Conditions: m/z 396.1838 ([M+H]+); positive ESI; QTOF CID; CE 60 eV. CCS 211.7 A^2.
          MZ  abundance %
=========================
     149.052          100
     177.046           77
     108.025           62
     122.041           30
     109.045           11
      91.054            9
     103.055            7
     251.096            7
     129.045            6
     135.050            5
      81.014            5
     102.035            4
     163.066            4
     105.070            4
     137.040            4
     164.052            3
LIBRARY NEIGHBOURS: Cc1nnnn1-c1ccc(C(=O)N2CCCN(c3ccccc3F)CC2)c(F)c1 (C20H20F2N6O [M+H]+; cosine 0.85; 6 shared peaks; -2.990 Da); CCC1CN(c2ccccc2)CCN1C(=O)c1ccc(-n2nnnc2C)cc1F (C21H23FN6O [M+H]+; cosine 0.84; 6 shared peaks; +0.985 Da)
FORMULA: C21H22FN5O2
PRECURSOR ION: C21H23FN5O2+
FRAGMENTS: 122.041 C7H5FN+; 109.045 C7H6F+; 108.025 C6H3FN+
DIAGNOSTIC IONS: 109.045 = fluorobenzyl, 91.054 = benzyl/tropylium
GROUPS: amide; benzene ring; morpholine; aryl fluoride
SMILES: CCc1ccc(C2CN(C(=O)c3ccc(-n4nnnc4C)cc3F)CCO2)cc1
